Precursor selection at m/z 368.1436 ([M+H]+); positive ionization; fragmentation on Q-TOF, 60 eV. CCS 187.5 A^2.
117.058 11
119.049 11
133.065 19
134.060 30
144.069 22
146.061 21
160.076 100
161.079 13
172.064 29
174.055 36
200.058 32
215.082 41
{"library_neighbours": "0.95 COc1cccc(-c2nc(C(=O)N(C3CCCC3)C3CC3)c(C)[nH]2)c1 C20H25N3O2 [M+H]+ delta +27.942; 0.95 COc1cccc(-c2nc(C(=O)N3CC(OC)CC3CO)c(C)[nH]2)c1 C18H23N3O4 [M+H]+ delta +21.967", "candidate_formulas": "C15H24F3N3S2 (-0.1 ppm), C12H23ClFN7OS (+1.6 ppm), C20H21N3O2S (+2.4 ppm), C13H25ClF3NO5 (-2.8 ppm); 85 CHNOPSFCl formulas within 10 ppm", "formula": "C20H21N3O2S", "fragments": "215.082 C12H11N2O2+; 200.058 C11H8N2O2+; 134.060 C8H8NO+", "smiles": "c1c(OC)cccc1-c1nc(C(=O)N(C)c2cccc(SC)c2)c(C)[nH]1"}
